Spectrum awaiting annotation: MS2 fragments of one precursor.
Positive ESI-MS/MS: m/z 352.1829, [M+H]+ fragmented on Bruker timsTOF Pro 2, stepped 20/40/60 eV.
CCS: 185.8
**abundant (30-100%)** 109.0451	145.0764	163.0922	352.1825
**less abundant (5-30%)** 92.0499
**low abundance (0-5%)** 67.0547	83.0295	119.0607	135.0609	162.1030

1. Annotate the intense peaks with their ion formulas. 163.0922 C11H12F+, 145.0764 C9H9N2+, 109.0451 C7H6F+
2. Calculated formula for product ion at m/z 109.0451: C7H6F+
3. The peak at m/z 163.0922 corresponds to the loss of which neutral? C10H11N3O
4. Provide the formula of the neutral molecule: C21H22FN3O
5. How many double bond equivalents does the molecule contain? 12
6. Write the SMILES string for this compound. CC(NC(=O)C1(c2ccc(F)cc2)CCCC1)c1nc2ccccc2[nH]1
